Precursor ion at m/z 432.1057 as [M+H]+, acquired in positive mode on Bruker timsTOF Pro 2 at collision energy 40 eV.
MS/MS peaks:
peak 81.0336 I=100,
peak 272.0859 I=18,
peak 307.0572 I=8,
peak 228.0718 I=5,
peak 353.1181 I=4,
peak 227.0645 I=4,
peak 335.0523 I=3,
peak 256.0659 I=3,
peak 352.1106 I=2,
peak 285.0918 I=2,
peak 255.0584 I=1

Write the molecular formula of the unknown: C20H21N3O4S2. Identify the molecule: N-[(furan-2-yl)methyl]-2-[4-(1-methanesulfonyl-1,2,3,4-tetrahydroquinolin-6-yl)-1,3-thiazol-2-yl]acetamide. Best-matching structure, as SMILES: CS(=O)(=O)N1CCCc2cc(-c3csc(CC(=O)NCc4ccco4)n3)ccc21.
